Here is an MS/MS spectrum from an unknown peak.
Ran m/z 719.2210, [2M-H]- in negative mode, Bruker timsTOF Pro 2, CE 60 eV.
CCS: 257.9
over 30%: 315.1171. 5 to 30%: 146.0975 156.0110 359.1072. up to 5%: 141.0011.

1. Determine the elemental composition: C18H20N2O4S
2. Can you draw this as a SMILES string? C(=O)(O)c1ccc(S(=O)(=O)NCCN2CCc3ccccc3C2)cc1
